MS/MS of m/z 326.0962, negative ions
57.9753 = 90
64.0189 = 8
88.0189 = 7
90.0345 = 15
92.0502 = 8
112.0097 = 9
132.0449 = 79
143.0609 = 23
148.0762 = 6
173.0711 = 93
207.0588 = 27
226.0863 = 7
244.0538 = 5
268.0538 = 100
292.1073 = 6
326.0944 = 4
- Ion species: [M-H]-
- Which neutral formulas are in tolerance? C11H20Cl2FN5O (+1.8 ppm), C17H17N3O2S (-2.1 ppm), C13H20ClF2NO4 (-4.3 ppm), C8H16F2N7O3P (+4.4 ppm); 30 CHNOPSFCl formulas within 5 ppm
- Which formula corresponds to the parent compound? C17H17N3O2S
- MS2 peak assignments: 268.0538 C14H10N3OS-, 207.0588 C10H11N2OS-, 173.0711 C10H9N2O-, 143.0609 C9H7N2-, 57.9753 CNS-
- Count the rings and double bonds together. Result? 11
- SMILES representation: CC1=C(C(=O)Nc2ccccc2)C(c2ccc(C)o2)NC(=S)N1
- MS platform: Orbitrap ID-X, MSn scans merged into one pseudo-MS2
- Energy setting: stepped or merged NCE 15/20/40/60
